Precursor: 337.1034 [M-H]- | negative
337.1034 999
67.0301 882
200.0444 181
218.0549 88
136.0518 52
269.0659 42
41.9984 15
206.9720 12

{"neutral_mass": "338.1103", "formula": "C14H13F3N6O", "smiles": "Cn1nc(C(F)(F)F)c2cc(C(=O)NCCn3cccn3)cnc21", "instrument": "Orbitrap ID-X", "collision_energy": "20% (normalized)"}
